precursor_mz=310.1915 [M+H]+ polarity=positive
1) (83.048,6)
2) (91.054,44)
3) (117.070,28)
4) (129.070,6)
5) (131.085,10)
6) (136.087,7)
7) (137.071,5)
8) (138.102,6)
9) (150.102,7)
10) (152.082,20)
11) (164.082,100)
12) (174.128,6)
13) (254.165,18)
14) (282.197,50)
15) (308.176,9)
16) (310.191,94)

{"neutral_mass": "309.1841", "formula": "C19H23N3O", "neutral_losses": "CO (carbon monoxide) to 282.197", "rdbe": "10", "smiles": "c1cccc(CC2CCN(c3nccn(C4CC4)c3=O)CC2)c1", "name": "3-(4-benzylpiperidin-1-yl)-1-cyclopropyl-1,2-dihydropyrazin-2-one", "instrument": "Orbitrap ID-X", "collision_energy": "NCE 45%"}
